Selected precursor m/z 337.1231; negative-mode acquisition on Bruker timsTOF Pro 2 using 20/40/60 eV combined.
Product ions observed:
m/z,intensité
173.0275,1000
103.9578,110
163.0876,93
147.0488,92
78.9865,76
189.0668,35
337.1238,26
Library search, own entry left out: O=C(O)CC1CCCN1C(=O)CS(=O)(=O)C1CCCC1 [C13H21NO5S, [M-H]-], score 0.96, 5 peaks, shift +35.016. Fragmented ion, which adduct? [M-H]-. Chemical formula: C16H22N2O4S. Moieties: amide; sulfone; benzene ring. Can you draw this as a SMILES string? NC(=O)CCN(C(=O)CS(=O)(=O)C1CCCC1)c1ccccc1. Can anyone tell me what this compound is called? 3-[2-(cyclopentanesulfonyl)-N-phenylacetamido]propanamide.
